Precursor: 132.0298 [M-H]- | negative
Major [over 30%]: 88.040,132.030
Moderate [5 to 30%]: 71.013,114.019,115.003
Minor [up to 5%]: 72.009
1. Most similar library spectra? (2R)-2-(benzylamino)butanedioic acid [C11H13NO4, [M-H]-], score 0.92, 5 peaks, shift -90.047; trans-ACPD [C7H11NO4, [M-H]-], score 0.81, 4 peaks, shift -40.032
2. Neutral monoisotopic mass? 133.0375
3. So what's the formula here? C4H7NO4
4. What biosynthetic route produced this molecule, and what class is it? Amino acids and Peptides; Small peptides
5. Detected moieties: carboxylic acid; primary amine
6. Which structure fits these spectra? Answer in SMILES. NC(CC(=O)O)C(=O)O
7. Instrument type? Orbitrap ID-X
8. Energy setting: NCE 20/30/60 merged
